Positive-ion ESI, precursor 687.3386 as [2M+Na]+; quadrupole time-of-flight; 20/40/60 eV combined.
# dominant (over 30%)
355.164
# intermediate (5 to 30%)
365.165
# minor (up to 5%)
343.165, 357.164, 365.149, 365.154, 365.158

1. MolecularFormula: C18H24N2O4
2. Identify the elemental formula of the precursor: C36H48N4NaO8+
